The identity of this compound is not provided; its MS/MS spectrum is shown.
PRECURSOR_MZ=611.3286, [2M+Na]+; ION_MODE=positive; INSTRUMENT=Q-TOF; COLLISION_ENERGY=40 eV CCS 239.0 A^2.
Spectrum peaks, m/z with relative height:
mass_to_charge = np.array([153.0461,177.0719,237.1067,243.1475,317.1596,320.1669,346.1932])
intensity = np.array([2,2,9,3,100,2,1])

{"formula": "C14H22N4O3", "smiles": "CCC1OCCCC1C(=O)Nc1cnn(CC(=O)NC)c1", "name": "2-ethyl-N-{1-[(methylcarbamoyl)methyl]-1H-pyrazol-4-yl}oxane-3-carboxamide"}
